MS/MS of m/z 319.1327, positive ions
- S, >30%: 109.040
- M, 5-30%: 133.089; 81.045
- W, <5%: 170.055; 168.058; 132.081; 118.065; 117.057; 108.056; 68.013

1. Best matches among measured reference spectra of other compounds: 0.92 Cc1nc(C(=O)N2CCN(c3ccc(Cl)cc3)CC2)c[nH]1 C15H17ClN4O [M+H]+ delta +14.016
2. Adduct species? [M+H]+
3. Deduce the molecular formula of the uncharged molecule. C16H19ClN4O
4. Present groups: amide; aniline nitrogen; benzene ring; piperazine; imidazole; aryl chloride
5. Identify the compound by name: 1-(3-chloro-2-methylphenyl)-4-(5-methyl-1H-imidazole-4-carbonyl)piperazine
6. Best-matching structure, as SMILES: Cc1[nH]cnc1C(=O)N1CCN(c2cccc(Cl)c2C)CC1
7. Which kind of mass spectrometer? Bruker timsTOF Pro 2
8. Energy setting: 60 eV
9. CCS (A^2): 177.1
